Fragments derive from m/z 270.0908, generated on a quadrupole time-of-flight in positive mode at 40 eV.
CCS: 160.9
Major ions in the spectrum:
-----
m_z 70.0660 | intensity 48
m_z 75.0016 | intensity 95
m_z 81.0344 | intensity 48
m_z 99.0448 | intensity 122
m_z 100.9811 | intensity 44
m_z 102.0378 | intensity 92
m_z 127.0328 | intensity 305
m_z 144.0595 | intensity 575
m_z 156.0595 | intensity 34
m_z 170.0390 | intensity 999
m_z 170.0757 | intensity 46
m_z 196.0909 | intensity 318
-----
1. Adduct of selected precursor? [M+H]+
2. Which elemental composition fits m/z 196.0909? C9H14N3S+
3. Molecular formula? C11H15N3O3S
4. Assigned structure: CCCc1nnc(NC(=O)C2CCC2C(=O)O)s1
